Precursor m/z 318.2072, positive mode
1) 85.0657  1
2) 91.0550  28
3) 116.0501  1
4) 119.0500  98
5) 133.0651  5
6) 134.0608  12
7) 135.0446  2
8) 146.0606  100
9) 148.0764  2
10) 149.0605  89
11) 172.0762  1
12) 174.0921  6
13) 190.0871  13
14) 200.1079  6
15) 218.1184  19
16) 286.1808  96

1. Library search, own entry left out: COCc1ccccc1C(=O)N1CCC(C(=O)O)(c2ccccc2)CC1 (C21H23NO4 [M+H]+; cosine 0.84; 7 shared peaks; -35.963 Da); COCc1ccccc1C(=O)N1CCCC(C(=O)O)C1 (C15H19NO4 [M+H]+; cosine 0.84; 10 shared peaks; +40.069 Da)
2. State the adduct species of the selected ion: [M+H]+
3. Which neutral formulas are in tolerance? C19H27NO3 (+2.6 ppm), C14H27F4NO2 (+6.7 ppm), C14H25F2N5O (-8.8 ppm); 12 CHNOPSFCl formulas within 10 ppm
4. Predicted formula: C19H27NO3
5. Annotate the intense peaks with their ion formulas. 286.1808 C18H24NO2+; 146.0606 C9H8NO+; 119.0500 C8H7O+
6. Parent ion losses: CH4O (methanol) to 286.1808
7. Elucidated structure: COCc1ccccc1C(=O)N1CCC(OC2CCCC2)CC1
8. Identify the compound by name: 4-(cyclopentyloxy)-1-[2-(methoxymethyl)benzoyl]piperidine
9. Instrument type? Bruker timsTOF Pro 2
10. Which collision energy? 40 eV
11. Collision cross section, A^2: 179.8
